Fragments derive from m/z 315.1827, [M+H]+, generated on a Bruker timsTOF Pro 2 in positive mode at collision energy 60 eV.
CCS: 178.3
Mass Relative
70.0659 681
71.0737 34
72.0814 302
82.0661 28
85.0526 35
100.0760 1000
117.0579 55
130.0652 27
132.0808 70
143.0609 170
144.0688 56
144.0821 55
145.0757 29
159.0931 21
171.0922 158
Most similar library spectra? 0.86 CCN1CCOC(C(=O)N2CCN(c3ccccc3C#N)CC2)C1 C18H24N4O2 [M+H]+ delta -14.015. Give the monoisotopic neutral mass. 314.1743. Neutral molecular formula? C17H22N4O2. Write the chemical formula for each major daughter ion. 100.0760 C5H10NO+; 72.0814 C4H10N+; 70.0659 C4H8N+. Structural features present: amide, tertiary amine, nitrile, pyridine, piperidine, morpholine. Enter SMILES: CN1CCOC(C(=O)N2CCC(C#N)(c3ccccn3)CC2)C1. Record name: 1-(4-methylmorpholine-2-carbonyl)-4-(pyridin-2-yl)piperidine-4-carbonitrile.
